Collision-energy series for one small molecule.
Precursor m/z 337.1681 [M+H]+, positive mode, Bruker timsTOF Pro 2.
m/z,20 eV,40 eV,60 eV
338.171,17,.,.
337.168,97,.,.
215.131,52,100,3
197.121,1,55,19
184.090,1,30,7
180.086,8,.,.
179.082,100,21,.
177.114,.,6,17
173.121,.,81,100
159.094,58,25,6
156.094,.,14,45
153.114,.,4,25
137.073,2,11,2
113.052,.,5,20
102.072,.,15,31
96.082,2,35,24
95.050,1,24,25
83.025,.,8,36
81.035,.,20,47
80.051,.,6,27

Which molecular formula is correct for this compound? C16H21FN4O3. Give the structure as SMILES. Cc1nnc(N2CC(F)CC2CN(C)C(=O)CCc2ccoc2)o1.
